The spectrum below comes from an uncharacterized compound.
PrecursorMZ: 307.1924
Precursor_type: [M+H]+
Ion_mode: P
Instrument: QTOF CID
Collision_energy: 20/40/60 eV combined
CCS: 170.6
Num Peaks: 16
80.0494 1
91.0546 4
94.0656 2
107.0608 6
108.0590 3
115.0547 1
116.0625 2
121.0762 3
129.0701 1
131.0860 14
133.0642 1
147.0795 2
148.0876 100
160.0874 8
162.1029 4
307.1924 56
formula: C19H22N4
smiles: Cc1cc(C)n2c(CNC3CCc4c(C)cccc43)cnc2n1
name: N-({5,7-dimethylimidazo[1,2-a]pyrimidin-3-yl}methyl)-4-methyl-2,3-dihydro-1H-inden-1-amine
